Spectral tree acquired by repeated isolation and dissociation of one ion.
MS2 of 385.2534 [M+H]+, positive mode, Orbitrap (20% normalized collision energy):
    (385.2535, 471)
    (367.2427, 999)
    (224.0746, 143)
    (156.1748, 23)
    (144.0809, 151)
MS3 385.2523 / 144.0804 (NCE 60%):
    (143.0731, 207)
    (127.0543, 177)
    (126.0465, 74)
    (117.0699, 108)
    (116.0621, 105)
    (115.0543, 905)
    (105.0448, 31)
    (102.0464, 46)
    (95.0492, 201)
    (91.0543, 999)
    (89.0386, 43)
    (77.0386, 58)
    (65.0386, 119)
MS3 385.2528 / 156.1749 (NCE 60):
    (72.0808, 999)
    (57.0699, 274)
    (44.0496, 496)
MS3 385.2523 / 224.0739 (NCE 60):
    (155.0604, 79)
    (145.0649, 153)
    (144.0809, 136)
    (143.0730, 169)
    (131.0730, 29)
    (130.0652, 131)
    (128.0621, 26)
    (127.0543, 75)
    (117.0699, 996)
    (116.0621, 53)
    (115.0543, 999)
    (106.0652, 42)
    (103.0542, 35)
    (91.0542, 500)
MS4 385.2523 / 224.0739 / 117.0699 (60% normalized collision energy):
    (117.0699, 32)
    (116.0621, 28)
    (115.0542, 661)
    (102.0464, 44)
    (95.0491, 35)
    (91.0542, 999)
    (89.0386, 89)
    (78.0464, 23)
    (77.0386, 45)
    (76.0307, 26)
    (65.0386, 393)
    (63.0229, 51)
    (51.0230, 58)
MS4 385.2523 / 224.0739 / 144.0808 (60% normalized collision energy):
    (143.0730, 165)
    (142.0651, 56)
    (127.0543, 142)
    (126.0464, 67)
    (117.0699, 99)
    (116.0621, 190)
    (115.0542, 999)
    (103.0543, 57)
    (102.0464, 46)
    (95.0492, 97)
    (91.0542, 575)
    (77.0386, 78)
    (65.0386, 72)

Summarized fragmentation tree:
C20H37N2O3S+, minus C10H27NO3S gives C10H10N+
C20H37N2O3S+, minus C10H15NO3S gives C10H22N+
C20H37N2O3S+, minus C9H23NO gives C11H14NO2S+, minus C2H5NO2S gives C9H9+
C20H37N2O3S+, minus C9H23NO gives C11H14NO2S+, minus CH4O2S gives C10H10N+
1. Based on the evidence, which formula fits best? C20H36N2O3S
2. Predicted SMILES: c1cc(NS(C)(=O)=O)ccc1C(O)CCCN(CC)CCCCCCC
3. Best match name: Ibutilide
